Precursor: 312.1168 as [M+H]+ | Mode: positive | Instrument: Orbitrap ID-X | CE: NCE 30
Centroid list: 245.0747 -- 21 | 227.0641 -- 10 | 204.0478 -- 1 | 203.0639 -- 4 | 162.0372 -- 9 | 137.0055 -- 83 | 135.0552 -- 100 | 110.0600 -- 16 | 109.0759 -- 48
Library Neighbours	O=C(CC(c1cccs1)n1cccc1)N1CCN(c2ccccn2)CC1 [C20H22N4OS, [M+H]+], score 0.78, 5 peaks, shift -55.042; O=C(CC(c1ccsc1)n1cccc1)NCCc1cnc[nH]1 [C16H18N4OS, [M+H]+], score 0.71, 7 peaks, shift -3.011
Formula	C17H17N3OS
Name	EiM08-39258
Smiles	O=C(CC(c1ccsc1)n1cccc1)NCc1ccccn1
